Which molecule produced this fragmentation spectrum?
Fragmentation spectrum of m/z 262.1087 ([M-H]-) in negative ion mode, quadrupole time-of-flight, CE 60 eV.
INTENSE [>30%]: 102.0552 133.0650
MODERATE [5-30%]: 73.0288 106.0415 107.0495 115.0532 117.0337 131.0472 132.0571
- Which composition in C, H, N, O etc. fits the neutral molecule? C14H17NO4
- Translate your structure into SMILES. CC(CNC(=O)C1CCOc2ccccc21)C(=O)O
